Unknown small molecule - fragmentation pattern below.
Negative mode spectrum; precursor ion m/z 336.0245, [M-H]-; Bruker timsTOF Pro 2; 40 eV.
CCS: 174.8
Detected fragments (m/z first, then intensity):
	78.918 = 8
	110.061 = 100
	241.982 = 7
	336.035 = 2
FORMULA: C15H16BrNO3
SMILES: O=C(O)CC(NC(=O)C1CC=CC1)c1ccc(Br)cc1
